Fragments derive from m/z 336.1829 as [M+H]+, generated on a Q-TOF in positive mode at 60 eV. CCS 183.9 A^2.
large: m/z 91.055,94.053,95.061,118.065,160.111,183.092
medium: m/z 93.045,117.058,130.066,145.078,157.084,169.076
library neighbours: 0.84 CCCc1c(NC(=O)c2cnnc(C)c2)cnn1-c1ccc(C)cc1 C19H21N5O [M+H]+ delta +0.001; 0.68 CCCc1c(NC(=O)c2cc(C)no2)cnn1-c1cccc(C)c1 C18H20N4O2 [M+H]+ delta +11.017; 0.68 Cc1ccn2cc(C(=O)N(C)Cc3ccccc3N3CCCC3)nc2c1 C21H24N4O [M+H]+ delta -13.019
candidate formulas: C19H21N5O (+3.0 ppm), C16H31ClNO2P (-7.4 ppm), C17H31Cl2NO (-7.9 ppm); 25 CHNOPSFCl formulas within 10 ppm
formula: C19H21N5O
fragments: 95.061 C5H7N2+; 94.053 C5H6N2+; 91.055 C7H7+
smiles: CCCc1c(NC(=O)c2ccnnc2C)cnn1-c1ccccc1C
